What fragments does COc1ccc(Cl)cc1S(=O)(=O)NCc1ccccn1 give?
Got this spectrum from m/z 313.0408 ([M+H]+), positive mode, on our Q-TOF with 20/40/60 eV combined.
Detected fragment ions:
75.023 11
77.039 22
80.049 9
92.050 69
107.061 32
111.000 41
113.016 8
125.987 7
171.023 32
295.031 7
313.041 100
Ion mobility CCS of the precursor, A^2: 168.4
